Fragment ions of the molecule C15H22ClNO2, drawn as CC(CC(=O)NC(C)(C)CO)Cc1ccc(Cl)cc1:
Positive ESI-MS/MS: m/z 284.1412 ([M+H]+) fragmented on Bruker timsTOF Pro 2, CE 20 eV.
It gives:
284.142 0.14 | 267.117 0.05 | 249.104 0.04 | 212.084 0.35 | 195.058 1.00 | 177.047 0.10 | 125.016 0.08 | 90.092 0.29
